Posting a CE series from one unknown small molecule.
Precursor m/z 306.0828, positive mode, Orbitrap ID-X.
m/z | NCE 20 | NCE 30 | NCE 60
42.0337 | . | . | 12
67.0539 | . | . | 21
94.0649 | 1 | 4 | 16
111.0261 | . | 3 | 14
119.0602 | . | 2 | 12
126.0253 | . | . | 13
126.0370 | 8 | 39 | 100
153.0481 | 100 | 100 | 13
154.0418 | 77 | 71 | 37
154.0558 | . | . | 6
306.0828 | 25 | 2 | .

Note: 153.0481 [C7H9N2S+] is the top peak at low CE, replaced by 126.0370 [C6H8NS+] once the energy is high.
Note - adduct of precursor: [M+H]+
Assign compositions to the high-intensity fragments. 154.0418 C8H9ClN+; 153.0481 C7H9N2S+; 126.0370 C6H8NS+; 119.0602 C7H7N2+; 42.0337 C2H4N+
Elemental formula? C15H16ClN3S
Tentative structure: CC(=NNc1nc2c(s1)CCCC2)c1ccc(Cl)cc1
